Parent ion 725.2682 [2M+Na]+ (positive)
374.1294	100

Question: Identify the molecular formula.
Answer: C17H19F2N3O3
Question: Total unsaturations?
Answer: 9
Question: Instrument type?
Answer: Bruker timsTOF Pro 2
Question: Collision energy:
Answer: 40 eV
Question: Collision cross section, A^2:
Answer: 246.2
